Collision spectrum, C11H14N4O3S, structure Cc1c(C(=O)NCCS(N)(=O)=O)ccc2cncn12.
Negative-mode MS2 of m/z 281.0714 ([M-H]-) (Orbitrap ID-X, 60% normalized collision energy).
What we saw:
STRONG: 61.970; 79.981. MEDIUM: 63.962; 78.973; 93.997. WEAK: 41.998; 131.062.
